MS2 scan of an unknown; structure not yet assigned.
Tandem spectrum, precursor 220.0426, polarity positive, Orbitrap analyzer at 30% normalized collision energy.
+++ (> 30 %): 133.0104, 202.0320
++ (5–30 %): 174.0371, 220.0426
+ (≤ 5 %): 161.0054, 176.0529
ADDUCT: [M+H]+
PRECURSOR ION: C11H10NO2S+
FORMULA: C11H9NO2S
NAME: 2-methyl-4-phenyl-1,3-thiazole-5-carboxylic Acid
SMILES: Cc1nc(-c2ccccc2)c(C(=O)O)s1
